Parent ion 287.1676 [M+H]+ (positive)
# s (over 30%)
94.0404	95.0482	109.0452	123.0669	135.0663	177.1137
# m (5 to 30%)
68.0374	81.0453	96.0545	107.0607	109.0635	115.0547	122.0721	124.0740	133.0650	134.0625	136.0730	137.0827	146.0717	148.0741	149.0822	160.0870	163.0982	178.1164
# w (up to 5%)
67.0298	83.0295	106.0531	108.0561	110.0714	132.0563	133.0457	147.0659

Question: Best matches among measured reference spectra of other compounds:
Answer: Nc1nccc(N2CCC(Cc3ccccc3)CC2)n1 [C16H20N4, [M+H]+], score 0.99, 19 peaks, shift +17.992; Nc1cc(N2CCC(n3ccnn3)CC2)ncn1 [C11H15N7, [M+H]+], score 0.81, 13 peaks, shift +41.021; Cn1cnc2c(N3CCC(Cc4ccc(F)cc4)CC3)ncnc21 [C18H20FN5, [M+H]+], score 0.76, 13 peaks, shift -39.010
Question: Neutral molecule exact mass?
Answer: 286.1594
Question: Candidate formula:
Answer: C16H19FN4
Question: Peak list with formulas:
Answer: 177.1137 C9H13N4+, 123.0669 C5H7N4+, 95.0482 C4H5N3+
Question: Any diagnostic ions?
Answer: 109.0452 = fluorobenzyl
Question: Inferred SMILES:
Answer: Nc1nccc(N2CCC(Cc3cccc(F)c3)CC2)n1
Question: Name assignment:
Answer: 4-{4-[(3-fluorophenyl)methyl]piperidin-1-yl}pyrimidin-2-amine
Question: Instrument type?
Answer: Bruker timsTOF Pro 2
Question: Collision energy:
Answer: 60 eV
Question: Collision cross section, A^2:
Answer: 175.5
